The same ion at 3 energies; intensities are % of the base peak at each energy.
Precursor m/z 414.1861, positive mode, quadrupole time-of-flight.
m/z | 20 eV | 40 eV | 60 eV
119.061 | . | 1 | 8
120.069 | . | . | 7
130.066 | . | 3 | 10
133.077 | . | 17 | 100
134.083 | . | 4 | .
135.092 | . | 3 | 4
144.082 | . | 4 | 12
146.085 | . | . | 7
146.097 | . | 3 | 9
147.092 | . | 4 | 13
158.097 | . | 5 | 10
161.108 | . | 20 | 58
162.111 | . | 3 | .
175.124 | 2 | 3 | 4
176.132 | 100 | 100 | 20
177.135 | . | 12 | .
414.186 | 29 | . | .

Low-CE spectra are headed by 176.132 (C11H16N2+); high-CE spectra are headed by 133.077 (C8H9N2+).
{"adduct": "[M+H]+", "fragments": "176.132 C11H16N2+, 161.108 C10H13N2+, 147.092 C9H11N2+, 144.082 C10H10N+, 133.077 C8H9N2+", "formula": "C22H27N3O3S", "smiles": "CC(=O)N1CCCc2cc(S(=O)(=O)N3c4ccccc4N(C)CCC3C)ccc21"}
